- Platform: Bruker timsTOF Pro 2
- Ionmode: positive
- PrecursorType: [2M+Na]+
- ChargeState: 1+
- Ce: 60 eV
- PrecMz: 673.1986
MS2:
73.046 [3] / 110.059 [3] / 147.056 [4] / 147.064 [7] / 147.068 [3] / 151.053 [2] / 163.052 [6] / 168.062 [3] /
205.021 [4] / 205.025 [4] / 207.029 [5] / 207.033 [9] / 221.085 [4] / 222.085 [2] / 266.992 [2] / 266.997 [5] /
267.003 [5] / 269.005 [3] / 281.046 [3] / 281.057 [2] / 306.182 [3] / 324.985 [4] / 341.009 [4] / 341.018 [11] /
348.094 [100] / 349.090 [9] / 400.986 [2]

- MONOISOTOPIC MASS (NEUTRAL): 325.1038
- Chemical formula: C15H14F3N3O2
- Groups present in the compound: amide; benzene ring; trifluoromethyl
- Elucidated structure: CCc1ccccc1NC(=O)Cn1nc(C(F)(F)F)ccc1=O
